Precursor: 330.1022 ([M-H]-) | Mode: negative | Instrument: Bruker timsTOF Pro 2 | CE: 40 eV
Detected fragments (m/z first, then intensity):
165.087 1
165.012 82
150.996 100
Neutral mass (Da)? 331.1103
Can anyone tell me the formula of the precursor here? C15H16N5O2S-
Which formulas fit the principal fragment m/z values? 165.012 C7H5N2OS-; 150.996 C6H3N2OS-
m/z 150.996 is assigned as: C6H3N2OS-
Interpret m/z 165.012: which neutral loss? C8H11N3O
Proposed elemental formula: C15H17N5O2S
DBE: 10
Detected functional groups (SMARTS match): amide; thiophene; pyrazole; pyrimidine
Title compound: N-[1-(1,5-dimethyl-1H-pyrazol-4-yl)ethyl]-2-{4-oxo-3H,4H-thieno[2,3-d]pyrimidin-3-yl}acetamide
Suggested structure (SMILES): Cc1c(C(C)NC(=O)Cn2cnc3sccc3c2=O)cnn1C
